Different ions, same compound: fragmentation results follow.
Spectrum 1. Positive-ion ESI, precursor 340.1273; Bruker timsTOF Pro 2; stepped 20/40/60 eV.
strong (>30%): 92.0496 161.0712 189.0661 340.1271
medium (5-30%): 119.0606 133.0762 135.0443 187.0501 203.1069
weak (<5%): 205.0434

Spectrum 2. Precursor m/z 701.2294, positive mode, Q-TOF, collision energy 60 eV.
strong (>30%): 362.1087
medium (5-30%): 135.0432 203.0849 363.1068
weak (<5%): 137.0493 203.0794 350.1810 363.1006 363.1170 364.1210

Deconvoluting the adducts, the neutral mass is 339.1200 from 340.1273 as [M+H]+, 339.1201 from 701.2294 as [2M+Na]+.
1. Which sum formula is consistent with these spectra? C16H16F3N3O2
2. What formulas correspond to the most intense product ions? from the [2M+Na]+ precursor, 362.1087 C16H16F3N3NaO2+
3. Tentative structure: Cc1ccc2ncc(C(=O)N(CC(F)(F)F)C3CCC3)c(=O)n2c1
